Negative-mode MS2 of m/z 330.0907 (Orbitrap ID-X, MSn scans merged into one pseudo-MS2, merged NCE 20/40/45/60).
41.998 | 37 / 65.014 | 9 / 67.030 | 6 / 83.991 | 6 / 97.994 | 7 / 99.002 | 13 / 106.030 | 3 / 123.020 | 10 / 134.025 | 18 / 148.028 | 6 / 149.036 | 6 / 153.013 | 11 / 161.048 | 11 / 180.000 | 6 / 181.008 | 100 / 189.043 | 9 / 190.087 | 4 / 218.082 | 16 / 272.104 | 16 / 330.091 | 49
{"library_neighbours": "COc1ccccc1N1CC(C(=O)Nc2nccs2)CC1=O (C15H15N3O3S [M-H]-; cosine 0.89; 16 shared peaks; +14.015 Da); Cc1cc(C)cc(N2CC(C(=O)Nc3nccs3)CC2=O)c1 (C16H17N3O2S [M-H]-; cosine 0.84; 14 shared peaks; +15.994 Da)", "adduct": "[M-H]-", "formula": "C16H17N3O3S", "smiles": "CCOc1ccc(N2CC(C(=O)Nc3nccs3)CC2=O)cc1", "name": "1-(4-ethoxyphenyl)-5-oxo-N-(1,3-thiazol-2-yl)pyrrolidine-3-carboxamide"}
